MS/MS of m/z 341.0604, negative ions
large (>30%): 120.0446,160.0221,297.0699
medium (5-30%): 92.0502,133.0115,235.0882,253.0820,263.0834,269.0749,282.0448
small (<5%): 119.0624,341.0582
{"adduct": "[M-H]-", "candidate_formulas": "C17H14N2O4S (+0.7 ppm), C14H13ClF2N4O2 (-5.4 ppm), C9H12F6N2O5 (+7.7 ppm), C17H15ClN4S (-8.5 ppm); 111 CHNOPSFCl formulas within 10 ppm", "formula": "C17H14N2O4S", "fragments": "297.0699 C16H13N2O2S-, 282.0448 C15H10N2O2S-, 269.0749 C15H13N2OS-, 253.0820 C15H13N2S-, 160.0221 C9H6NS-, 120.0446 C7H6NO-, 92.0502 C6H6N-", "neutral_losses": "CO2 (carbon dioxide) to 297.0699", "smiles": "CC(NC(=O)c1cc(C(=O)O)co1)c1nc(-c2ccccc2)cs1", "instrument": "Bruker timsTOF Pro 2", "collision_energy": "20/40/60 eV combined", "ccs": "210.0"}
